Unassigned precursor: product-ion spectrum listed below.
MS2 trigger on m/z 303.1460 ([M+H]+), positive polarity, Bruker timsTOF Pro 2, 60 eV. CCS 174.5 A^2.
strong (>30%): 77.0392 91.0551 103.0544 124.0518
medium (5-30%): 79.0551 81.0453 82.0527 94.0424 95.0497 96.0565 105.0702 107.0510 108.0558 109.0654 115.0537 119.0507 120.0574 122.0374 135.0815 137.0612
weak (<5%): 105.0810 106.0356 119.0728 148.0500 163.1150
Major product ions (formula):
124.0518 C5H6N3O+, 103.0544 C8H7+, 91.0551 C7H7+
Formula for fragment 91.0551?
C7H7+
Which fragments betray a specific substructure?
91.0551 = benzyl/tropylium; 77.0392 = phenyl
What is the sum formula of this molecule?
C15H18N4O3
Predicted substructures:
methoxy; urea; benzene ring; pyrazole
SMILES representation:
COc1cccc2c1OCC(NC(=O)Nc1cnn(C)c1)C2
